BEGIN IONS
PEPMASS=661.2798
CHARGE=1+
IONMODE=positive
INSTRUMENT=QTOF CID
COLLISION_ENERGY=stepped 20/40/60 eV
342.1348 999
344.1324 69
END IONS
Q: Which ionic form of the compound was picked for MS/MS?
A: [2M+Na]+
Q: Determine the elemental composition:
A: C17H22ClN3O
